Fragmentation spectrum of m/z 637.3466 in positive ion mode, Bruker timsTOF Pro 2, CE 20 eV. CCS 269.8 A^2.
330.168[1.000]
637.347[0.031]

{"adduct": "[2M+Na]+", "neutral_mass": "307.1784", "formula": "C17H25NO4"}
